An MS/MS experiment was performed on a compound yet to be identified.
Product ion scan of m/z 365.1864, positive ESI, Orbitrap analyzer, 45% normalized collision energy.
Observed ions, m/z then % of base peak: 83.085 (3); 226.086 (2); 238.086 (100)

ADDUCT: [M+H]+
FORMULA: C22H24N2O3
SMILES: COc1ccc2oc(-c3ccc(CNC(=O)C4CCCCC4)cc3)nc2c1
